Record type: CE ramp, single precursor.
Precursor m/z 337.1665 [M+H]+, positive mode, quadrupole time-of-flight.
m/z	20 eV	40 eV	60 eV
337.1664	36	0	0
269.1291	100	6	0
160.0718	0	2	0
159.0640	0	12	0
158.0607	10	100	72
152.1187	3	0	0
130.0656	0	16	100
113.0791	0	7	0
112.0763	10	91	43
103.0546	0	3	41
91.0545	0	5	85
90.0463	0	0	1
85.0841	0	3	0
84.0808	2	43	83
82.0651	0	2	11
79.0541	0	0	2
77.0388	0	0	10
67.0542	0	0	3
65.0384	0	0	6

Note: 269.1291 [C16H17N2O2+] is the top peak at low CE, replaced by 130.0656 [C9H8N+] once the energy is high.
Q: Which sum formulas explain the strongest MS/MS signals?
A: 269.1291 C16H17N2O2+; 158.0607 C10H8NO+; 130.0656 C9H8N+; 112.0763 C6H10NO+; 91.0545 C7H7+; 84.0808 C5H10N+; 82.0651 C5H8N+; 77.0388 C6H5+
Q: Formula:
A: C19H20N4O2
Q: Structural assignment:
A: Cc1ccc(-c2cc(C(=O)N3CCCC3Cn3cccn3)on2)cc1
